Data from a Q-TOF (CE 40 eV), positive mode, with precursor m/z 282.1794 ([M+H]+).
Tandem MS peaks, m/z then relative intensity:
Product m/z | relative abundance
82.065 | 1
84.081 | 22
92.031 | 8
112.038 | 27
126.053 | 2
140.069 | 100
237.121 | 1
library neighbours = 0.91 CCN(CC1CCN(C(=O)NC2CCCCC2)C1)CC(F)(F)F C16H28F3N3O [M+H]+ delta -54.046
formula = C12H22F3N3O
groups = tertiary amine, urea, pyrrolidine, trifluoromethyl
smiles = CCNC(=O)N1CCC(CN(CC)CC(F)(F)F)C1
